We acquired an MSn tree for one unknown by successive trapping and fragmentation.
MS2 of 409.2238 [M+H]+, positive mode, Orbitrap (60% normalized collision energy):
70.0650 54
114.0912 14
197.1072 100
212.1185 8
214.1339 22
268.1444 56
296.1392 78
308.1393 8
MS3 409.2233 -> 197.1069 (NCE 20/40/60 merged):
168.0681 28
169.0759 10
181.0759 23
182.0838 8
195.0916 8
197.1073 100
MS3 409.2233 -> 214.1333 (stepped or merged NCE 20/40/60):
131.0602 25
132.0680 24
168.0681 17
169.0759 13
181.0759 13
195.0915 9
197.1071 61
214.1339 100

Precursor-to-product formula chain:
C23H29N4O3+ -(C10H16N2O3)-> C13H13N2+
C23H29N4O3+ -(C10H13NO3)-> C13H16N3+
1. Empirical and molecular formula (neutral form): C23H28N4O3
2. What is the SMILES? C1CC(N2CC(C(=O)N3CCC(c4ccc5cccnc5n4)CC3)CC2=O)CCO1
